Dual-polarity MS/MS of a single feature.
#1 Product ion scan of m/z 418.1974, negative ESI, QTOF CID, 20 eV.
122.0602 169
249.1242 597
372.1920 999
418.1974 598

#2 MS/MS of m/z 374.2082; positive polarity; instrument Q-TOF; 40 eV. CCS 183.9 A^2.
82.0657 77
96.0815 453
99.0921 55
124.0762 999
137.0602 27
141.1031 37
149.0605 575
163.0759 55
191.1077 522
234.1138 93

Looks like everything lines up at 373.1992 from 418.1974 as [M+HCOO]-, 373.2009 from 374.2082 as [M+H]+ neutral.
Q: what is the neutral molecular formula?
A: C20H27N3O4
Q: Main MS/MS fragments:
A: from the [M+H]+ precursor, 234.1138 C13H16NO3+; 191.1077 C12H15O2+; 149.0605 C9H9O2+; 124.0762 C7H10NO+; 96.0815 C6H10N+
Q: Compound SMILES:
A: c12cc(C(C)(C)CNC(=O)NC3CC(=O)N(C4CC4)C3)ccc1OCCO2
